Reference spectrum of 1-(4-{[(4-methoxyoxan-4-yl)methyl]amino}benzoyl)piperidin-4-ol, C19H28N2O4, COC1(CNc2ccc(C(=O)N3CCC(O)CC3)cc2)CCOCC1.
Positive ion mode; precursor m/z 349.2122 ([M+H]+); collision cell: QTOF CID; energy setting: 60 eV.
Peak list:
mz_array = { 186.0920, 97.0655, 120.0450, 216.1027, 157.0890, 105.0580, 188.0713, 92.0503 };
intensity_array = { 100, 80, 73, 70, 70, 63, 43, 32 };
Ion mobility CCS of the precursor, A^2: 195.8
